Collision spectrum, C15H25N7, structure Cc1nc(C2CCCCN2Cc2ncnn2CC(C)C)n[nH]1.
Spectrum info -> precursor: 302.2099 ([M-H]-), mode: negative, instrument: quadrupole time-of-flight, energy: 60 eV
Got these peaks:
#M/Z|rel_int|assignment
97.077|999|
108.056|828|C5H6N3-
121.064|408|C6H7N3-
95.049|294|C4H5N3-
134.071|244|C7H8N3-
165.115|224|C8H13N4-
107.037|128|C4H3N4-
82.040|123|C3H4N3-
81.034|91|C3H3N3-
146.073|74|C8H8N3-
94.042|64|C4H4N3-
148.089|62|C8H10N3-
177.115|58|C9H13N4-
150.102|54|C8H12N3-
